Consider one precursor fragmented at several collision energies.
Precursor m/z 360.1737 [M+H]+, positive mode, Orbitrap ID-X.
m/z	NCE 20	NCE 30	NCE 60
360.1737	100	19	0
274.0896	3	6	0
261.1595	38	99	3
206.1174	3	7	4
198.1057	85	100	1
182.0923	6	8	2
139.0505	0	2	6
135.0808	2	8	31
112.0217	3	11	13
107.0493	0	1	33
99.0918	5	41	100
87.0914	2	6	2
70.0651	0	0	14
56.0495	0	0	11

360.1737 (C19H26N3O2S+) dominates at low energy and 99.0918 (C5H11N2+) at high energy.
MS2 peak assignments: 261.1595 C15H21N2O2+, 198.1057 C9H16N3S+, 135.0808 C9H11O+, 112.0217 C5H6NS+, 107.0493 C7H7O+, 99.0918 C5H11N2+, 70.0651 C4H8N+, 56.0495 C3H6N+. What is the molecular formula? C19H25N3O2S. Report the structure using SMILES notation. CCOc1ccc(CC(=O)N2CCN(Cc3nc(C)cs3)CC2)cc1.
